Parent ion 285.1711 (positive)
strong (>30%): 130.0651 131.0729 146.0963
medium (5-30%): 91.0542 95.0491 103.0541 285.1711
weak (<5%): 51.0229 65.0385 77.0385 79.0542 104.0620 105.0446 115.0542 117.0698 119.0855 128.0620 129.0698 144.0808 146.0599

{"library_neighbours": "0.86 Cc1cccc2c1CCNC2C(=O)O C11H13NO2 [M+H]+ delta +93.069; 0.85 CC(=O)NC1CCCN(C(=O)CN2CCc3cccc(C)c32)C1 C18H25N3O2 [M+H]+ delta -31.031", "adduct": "[M+H]+", "formula": "C16H20N4O", "groups": "aniline nitrogen; benzene ring", "name": "6-methyl-1-({5H,6H,8H,9H-[1,2,4]triazolo[4,3-d][1,4]oxazepin-3-yl}methyl)-2,3-dihydro-1H-indole", "smiles": "Cc1ccc2c(c1)N(Cc1nnc3n1CCOCC3)CC2", "instrument": "Orbitrap ID-X, MSn scans merged into one pseudo-MS2", "collision_energy": "stepped or merged NCE 20/30/40/60"}
